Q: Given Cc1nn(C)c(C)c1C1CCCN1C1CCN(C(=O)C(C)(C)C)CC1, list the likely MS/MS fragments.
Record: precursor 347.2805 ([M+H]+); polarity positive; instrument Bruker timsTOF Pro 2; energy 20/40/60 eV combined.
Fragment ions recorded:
+++ [>30%]: 163.1236 220.1816 347.2813
++ [5-30%]: 110.0966 123.0923 137.1076 147.0923 148.0996 165.1391 166.1235 237.1967 246.1971
+ [<5%]: 107.0731 108.0803 109.0766 111.0937 122.0968 133.0764 135.0921 264.2072
Collision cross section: 186.5
